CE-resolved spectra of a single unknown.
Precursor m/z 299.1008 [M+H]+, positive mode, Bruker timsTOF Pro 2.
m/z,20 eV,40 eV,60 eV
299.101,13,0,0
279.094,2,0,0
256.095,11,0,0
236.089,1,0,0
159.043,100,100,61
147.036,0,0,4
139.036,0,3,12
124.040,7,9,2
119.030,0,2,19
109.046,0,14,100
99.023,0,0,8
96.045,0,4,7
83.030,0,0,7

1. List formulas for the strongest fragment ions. 159.043 C8H6F3+
2. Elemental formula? C14H13F3N2O2
3. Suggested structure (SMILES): CCc1nc(C(=O)NCc2cccc(C(F)(F)F)c2)co1
4. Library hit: 2-ethyl-N-{[3-(trifluoromethyl)phenyl]methyl}-1,3-oxazole-4-carboxamide
